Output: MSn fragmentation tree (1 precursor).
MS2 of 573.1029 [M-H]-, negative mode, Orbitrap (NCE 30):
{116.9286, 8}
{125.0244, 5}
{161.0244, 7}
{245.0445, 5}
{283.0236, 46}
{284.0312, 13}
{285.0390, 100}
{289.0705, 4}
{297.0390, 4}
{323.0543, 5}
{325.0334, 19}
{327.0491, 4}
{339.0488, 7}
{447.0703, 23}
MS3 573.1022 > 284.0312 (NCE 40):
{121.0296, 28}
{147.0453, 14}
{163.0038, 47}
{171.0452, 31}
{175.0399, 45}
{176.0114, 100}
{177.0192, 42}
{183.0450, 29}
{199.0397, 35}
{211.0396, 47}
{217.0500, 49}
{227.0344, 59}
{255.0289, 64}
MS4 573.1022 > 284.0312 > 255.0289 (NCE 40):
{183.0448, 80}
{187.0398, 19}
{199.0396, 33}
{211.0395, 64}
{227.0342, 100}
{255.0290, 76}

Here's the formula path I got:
C30H21O12- -(C15H13O6)-> C15H8O6- -(CHO)-> C14H7O5-
Q: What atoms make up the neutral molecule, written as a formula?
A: C30H22O12
Q: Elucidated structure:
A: O=C1Oc2cc(O)c3c(c2C12c1c(O)cc(O)cc1OC2c1ccc(O)c(O)c1)OC(c1ccc(O)c(O)c1)C(O)C3
Q: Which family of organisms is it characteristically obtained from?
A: Pinaceae
